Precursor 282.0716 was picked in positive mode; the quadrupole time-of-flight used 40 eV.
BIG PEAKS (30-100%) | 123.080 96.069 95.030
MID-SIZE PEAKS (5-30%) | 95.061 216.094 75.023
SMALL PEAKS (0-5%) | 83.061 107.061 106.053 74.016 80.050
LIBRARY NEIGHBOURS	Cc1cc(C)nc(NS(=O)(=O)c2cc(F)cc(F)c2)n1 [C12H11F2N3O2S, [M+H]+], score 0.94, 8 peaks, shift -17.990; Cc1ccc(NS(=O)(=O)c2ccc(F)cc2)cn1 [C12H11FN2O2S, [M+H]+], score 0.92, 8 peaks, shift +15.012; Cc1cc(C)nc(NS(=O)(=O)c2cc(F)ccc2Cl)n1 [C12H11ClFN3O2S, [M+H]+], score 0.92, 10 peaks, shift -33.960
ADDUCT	[M+H]+
CANDIDATE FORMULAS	C10H6F3N7 (+2.3 ppm), C10H17FNO3PS (-2.7 ppm), C12H12FN3O2S (+3.2 ppm); 40 CHNOPSFCl formulas within 10 ppm
FORMULA	C12H12FN3O2S
PRECURSOR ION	C12H13FN3O2S+
FRAGMENTS	95.061 C5H7N2+; 95.030 C6H4F+; 75.023 C6H3+
SMILES	Cc1cc(C)nc(NS(=O)(=O)c2cccc(F)c2)n1
